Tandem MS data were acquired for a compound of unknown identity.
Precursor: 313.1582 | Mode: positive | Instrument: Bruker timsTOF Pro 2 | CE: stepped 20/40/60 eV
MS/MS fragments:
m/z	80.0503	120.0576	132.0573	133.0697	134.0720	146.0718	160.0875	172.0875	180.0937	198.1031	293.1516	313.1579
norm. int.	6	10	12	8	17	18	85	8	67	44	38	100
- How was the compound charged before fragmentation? [M+H]+
- Neutral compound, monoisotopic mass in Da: 312.1499
- Precursor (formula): C16H18FN6+
- Exercise: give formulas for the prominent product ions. 198.1031 C12H12N3+; 180.0937 C9H11FN3+; 160.0875 C9H10N3+
- Determine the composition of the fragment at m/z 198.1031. C12H12N3+
- Proposed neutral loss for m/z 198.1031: C4H6FN3
- Proposed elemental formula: C16H17FN6
- Anyone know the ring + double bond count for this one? 11
- Which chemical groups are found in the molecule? aniline nitrogen, nitrile, pyridine, pyrrolidine
- Translate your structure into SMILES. CN(CC1CC(F)CN1c1cccnn1)c1ccc(C#N)cn1
